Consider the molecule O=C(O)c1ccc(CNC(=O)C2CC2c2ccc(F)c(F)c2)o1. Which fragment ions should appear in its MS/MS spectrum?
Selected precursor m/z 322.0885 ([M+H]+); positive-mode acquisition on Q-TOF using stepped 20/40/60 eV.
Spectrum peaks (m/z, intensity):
125.024 100 C6H5O3+
181.046 81 C10H7F2O+
304.078 66 C16H12F2NO3+
79.018 37 C5H3O+
163.036 31 C10H5F2+
153.052 29 C9H7F2+
97.029 25 C5H5O2+
133.045 24 C9H6F+
127.036 20 C7H5F2+
151.036 8 C9H5F2+
69.034 5 C4H5O+
210.073 5 C11H10F2NO+
